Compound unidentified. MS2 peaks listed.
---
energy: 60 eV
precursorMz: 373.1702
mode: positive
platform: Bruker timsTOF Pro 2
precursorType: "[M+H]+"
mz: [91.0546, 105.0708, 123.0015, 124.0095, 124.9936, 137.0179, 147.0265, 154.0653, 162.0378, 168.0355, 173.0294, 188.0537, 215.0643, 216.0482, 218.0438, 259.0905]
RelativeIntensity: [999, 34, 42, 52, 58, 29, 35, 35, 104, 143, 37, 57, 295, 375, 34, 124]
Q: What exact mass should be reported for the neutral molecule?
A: 372.1620
Q: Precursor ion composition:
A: C19H25N4O2S+
Q: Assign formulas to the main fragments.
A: 216.0482 C12H10NOS+; 215.0643 C12H11N2S+; 91.0546 C7H7+
Q: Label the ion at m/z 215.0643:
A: C12H11N2S+
Q: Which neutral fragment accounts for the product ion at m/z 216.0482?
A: C7H15N3O
Q: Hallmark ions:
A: 91.0546 = benzyl/tropylium
Q: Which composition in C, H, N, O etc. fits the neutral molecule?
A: C19H24N4O2S
Q: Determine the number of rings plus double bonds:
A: 10
Q: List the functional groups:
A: amide, lactam, tertiary amine, benzene ring, piperazine, thiazole
Q: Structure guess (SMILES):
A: CN1CCN(CCNC(=O)c2csc(CCc3ccccc3)n2)CC1=O
